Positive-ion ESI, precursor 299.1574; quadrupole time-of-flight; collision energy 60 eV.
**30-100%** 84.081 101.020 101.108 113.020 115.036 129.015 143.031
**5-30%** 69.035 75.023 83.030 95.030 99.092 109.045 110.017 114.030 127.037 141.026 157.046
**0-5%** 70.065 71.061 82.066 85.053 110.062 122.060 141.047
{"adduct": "[M+H]+", "fragments": "113.020 C6H3F2+; 101.108 C5H13N2+; 101.020 C5H3F2+", "diagnostic_ions": "109.045 = fluorobenzyl", "formula": "C15H20F2N2O2", "smiles": "CC1CN(C(=O)CCCOc2ccc(F)cc2F)CCN1"}
